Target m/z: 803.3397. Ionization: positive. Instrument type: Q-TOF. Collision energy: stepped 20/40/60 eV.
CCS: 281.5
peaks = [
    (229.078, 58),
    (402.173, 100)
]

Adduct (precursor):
[2M+H]+
Anyone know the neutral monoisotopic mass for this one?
401.1652
Deduce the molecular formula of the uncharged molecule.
C23H20FN5O
Annotated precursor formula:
C46H41F2N10O2+
